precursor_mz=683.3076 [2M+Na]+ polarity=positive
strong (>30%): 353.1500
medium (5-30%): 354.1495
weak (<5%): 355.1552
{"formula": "C18H22N2O4", "precursor_ion": "C36H44N4NaO8+", "instrument": "Bruker timsTOF Pro 2", "collision_energy": "20/40/60 eV combined", "ccs": "245.8"}
